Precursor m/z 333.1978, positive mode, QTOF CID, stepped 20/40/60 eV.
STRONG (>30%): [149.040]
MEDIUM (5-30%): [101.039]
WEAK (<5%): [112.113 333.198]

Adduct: [M+H]+
Neutral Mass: 332.1900
Candidate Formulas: C19H25FN2O2 (+1.6 ppm), C17H30FO3P (-3.4 ppm), C15H21FN8 (+9.6 ppm); 25 CHNOPSFCl formulas within 10 ppm
Formula: C19H25FN2O2
Fragments: 149.040 C9H6FO+
Smiles: CCC(=O)N1CCC(NCc2cc3cc(F)ccc3o2)C(CC)C1
